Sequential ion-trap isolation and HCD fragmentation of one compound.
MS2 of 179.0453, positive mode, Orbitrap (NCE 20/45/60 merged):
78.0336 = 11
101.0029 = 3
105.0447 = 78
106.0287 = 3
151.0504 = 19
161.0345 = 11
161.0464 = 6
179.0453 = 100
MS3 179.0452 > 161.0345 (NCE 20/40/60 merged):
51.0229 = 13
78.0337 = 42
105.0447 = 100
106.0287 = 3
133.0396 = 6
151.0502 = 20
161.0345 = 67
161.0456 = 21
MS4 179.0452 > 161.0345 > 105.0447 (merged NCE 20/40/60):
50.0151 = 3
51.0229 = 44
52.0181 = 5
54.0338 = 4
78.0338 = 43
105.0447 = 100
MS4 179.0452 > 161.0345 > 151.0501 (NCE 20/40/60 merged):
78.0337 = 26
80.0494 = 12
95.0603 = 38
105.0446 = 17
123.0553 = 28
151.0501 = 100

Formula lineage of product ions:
C8H7N2O3+ -(H2O)-> C8H5N2O2+ -(C2O2)-> C6H5N2+
{"adduct": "[M+H]+", "formula": "C8H6N2O3", "smiles": "O=C(O)c1cccc2[nH]c(=O)[nH]c12"}
